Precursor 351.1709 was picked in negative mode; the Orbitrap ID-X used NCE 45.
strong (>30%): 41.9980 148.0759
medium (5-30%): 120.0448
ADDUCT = [M-H]-
CANDIDATE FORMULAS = C11H22F2N8O3 (-0.3 ppm), C15H25N6O2P (+1.5 ppm), C21H24N2O3 (-1.5 ppm), C11H25ClF4N6 (+4.7 ppm); 24 CHNOPSFCl formulas within 5 ppm
FORMULA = C21H24N2O3
FRAGMENTS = 41.9980 CNO-
RDBE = 11
SMILES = COc1ccc(N2CC(CNC(=O)c3ccc(C)c(C)c3)CC2=O)cc1
